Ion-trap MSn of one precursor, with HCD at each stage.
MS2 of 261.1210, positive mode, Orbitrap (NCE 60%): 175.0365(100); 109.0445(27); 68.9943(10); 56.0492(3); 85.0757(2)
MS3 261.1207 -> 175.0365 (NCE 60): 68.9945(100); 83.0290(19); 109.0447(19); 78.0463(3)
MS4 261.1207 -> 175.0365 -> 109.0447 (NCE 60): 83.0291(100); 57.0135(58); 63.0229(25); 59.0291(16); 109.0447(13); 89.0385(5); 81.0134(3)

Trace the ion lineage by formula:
C12H16F3N2O+ -(C4H10N2)-> C8H6F3O+
Anyone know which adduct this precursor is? [M+H]+
From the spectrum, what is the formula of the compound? C12H15F3N2O
Structure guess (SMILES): FC(F)(F)Oc1ccc(CN2CCNCC2)cc1
Name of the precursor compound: 1-[4-(trifluoromethoxy)benzyl]piperazine
